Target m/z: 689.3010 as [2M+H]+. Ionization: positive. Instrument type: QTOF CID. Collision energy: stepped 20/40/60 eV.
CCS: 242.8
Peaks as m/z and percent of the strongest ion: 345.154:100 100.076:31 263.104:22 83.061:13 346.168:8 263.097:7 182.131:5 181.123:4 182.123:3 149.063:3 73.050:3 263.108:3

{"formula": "C17H20N4O4", "precursor_ion": "C34H41N8O8+", "diagnostic_ions": "100.076 = methylene-morpholinium", "groups": "amide; nitro; benzene ring; morpholine; pyrazole", "smiles": "O=[N+]([O-])c1cccc(CC(=O)N2CCOC(C)(c3cnn(C)c3)C2)c1"}
